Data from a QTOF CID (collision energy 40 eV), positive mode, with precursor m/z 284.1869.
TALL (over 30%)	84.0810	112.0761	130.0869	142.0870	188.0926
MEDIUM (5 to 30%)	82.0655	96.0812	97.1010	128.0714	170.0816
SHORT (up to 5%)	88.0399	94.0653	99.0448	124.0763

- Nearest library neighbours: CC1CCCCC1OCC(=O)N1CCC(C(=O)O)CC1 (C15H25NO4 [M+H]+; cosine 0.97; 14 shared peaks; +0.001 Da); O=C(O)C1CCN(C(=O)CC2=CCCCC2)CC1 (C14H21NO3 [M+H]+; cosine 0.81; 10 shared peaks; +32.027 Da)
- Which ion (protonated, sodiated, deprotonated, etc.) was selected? [M+H]+
- Composition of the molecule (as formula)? C15H25NO4
- Translate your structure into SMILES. CC1CCCC(OCC(=O)N2CCC(C(=O)O)CC2)C1
